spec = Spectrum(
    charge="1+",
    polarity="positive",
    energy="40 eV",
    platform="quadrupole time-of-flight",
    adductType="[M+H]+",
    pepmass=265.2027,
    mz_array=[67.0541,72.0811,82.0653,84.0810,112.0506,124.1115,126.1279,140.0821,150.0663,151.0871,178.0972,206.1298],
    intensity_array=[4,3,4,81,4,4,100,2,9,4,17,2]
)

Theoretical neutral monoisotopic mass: 264.1950
The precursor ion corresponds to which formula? C14H25N4O+
Any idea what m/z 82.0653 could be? C5H8N+
Any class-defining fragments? 84.0810 = tetrahydropyridinium (piperidine type)
Which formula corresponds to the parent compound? C14H24N4O
Structural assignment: CCOc1cc(NC2CCN(C(C)C)CC2)ncn1
Identity: 6-ethoxy-N-[1-(propan-2-yl)piperidin-4-yl]pyrimidin-4-amine
